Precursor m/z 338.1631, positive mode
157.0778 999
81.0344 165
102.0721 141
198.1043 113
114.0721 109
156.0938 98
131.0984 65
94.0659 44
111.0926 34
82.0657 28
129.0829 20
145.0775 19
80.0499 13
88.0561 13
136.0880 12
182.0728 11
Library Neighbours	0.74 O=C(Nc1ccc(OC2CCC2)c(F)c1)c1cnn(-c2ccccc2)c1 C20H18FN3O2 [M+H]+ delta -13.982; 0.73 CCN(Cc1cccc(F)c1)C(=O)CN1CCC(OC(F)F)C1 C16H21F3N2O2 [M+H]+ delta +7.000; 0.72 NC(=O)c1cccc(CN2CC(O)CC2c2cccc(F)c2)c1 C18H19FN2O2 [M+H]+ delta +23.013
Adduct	[M+H]+
Formula	C15H20FN5O3
Precursor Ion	C15H21FN5O3+
Fragments	198.1043 C9H13FN3O+, 157.0778 C7H10FN2O+, 156.0938 C7H11FN3+, 114.0721 C6H9FN+, 102.0721 C5H9FN+
Groups	tertiary amine; urea; pyrrolidine; furan
Smiles	Cc1nc(CN2CC(F)CC2CNC(=O)NCc2ccco2)no1
Instrument	Bruker timsTOF Pro 2
Collision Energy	40 eV
Ccs	176.5
